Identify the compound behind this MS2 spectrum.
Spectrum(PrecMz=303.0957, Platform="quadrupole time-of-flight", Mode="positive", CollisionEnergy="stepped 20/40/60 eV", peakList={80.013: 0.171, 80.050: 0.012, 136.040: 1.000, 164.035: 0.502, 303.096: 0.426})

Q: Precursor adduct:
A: [M+H]+
Q: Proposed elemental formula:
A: C13H13F3N2O3
Q: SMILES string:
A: FC(F)(F)C1CCN(C(=O)c2ccc3c(n2)OCCO3)C1
Q: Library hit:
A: 1-{2H,3H-[1,4]dioxino[2,3-b]pyridine-6-carbonyl}-3-(trifluoromethyl)pyrrolidine
